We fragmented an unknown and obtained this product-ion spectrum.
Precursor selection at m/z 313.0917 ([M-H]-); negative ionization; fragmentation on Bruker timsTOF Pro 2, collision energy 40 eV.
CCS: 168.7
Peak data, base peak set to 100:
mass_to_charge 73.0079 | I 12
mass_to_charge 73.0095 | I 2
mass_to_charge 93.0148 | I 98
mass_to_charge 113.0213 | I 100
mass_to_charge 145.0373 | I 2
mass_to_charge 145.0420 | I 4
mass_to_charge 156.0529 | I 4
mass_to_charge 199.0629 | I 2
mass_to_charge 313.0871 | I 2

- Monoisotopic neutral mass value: 314.0979
- Precursor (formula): C16H11F2N4O-
- Which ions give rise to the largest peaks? 113.0213 C6H3F2-; 93.0148 C6H2F-; 73.0079 C6H-
- Formula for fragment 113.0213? C6H3F2-
- Neutral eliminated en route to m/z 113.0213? C10H8N4O
- Which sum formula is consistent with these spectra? C16H12F2N4O
- Double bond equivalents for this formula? 12
- Substructure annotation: amide; benzene ring; aryl fluoride
- SMILES: c1nnc(-c2ccccc2NC(=O)c2cc(F)ccc2F)n1C
